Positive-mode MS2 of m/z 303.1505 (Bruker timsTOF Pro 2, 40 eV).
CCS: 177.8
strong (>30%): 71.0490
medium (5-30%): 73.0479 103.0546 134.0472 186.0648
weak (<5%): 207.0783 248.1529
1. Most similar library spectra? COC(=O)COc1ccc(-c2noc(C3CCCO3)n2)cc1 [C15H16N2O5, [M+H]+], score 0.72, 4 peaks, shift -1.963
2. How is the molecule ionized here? [M+Na]+
3. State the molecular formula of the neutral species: C15H24N2OS
4. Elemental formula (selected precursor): C15H24N2NaOS+
5. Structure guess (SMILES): O=C(NCCc1nc(C(C)(C)C)cs1)C1CCCC1
